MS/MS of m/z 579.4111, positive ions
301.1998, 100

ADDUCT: [2M+Na]+
FORMULA: C15H26N4O
INSTRUMENT: Bruker timsTOF Pro 2
COLLISION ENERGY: 40 eV
CCS: 244.7
